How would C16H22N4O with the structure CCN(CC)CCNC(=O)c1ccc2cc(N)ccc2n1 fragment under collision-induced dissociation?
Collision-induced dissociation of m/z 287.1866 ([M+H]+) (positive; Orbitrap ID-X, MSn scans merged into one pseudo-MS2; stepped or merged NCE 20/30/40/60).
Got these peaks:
45.0335 : 65 | 89.0384 : 49 | 100.1118 : 31 [C6H14N+] | 116.0493 : 106 | 142.0524 : 21 [C9H6N2+] | 143.0603 : 415 [C9H7N2+]
161.0709 : 532 | 170.0713 : 302 [C10H8N3+] | 214.0973 : 1000 [C12H12N3O+] | 287.1867 : 436 [C16H23N4O+]
